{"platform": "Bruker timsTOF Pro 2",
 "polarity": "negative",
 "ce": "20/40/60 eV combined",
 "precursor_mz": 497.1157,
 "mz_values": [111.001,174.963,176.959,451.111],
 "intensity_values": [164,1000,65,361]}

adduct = [M+HCOO]-
formula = C21H25ClN2O5S
smiles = CN(c1ccc(OCC(=O)NC2CCC(O)CC2)cc1)S(=O)(=O)c1ccc(Cl)cc1
